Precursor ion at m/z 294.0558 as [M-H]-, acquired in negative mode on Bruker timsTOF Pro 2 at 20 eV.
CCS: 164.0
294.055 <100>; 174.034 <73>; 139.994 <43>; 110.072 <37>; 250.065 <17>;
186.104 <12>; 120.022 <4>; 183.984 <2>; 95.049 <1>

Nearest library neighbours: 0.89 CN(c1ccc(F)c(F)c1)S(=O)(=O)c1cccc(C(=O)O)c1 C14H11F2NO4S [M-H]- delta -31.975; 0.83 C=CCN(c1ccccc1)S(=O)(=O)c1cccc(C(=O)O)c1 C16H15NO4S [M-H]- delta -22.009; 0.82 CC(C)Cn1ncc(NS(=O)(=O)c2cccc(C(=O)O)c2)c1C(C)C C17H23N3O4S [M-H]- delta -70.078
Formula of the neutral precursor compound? C12H13N3O4S
Detected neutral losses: CO2 (carbon dioxide) to 250.065
Candidate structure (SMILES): Cc1cc(NS(=O)(=O)c2cccc(C(=O)O)c2)n(C)n1
